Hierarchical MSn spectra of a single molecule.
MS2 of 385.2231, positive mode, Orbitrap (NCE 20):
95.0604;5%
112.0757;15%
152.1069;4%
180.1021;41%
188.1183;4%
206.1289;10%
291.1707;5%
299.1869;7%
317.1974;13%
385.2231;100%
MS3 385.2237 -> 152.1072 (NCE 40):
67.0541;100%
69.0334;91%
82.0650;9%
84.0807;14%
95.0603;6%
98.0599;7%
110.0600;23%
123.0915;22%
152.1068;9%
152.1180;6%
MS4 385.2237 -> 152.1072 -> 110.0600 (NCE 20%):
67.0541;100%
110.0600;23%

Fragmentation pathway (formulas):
C21H29N4O3+ -(C12H15N3O2)-> C9H14NO+ -(C3H6)-> C6H8NO+
Adduct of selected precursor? [M+H]+
Composition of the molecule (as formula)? C21H28N4O3
Structure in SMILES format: O=C(Nc1ccccn1)C1CCN(C(=O)C2CCN(C(=O)C3CC3)CC2)CC1
